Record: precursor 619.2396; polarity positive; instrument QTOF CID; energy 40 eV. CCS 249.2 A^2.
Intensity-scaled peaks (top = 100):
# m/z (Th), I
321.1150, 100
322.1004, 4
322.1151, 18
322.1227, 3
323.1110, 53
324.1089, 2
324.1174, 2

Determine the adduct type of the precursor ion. [2M+Na]+
Predicted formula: C15H20ClFN2O
Precursor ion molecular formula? C30H40Cl2F2N4NaO2+
